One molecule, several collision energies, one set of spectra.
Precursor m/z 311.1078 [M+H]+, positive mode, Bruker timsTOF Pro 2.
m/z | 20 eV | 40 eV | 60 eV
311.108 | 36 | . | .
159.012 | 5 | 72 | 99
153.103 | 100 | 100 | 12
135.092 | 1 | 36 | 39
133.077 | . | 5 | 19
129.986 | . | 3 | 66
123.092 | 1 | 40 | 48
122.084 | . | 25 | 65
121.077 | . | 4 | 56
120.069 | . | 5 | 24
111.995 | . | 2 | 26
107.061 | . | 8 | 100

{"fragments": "159.012 C6H5ClFN2+, 153.103 C8H13N2O+, 135.092 C8H11N2+, 129.986 C5H2ClFN+, 123.092 C7H11N2+, 122.084 C7H10N2+, 121.077 C7H9N2+, 120.069 C7H8N2+", "formula": "C14H16ClFN4O", "smiles": "Cn1ccnc1C1OCCC1CNc1ncc(Cl)cc1F"}
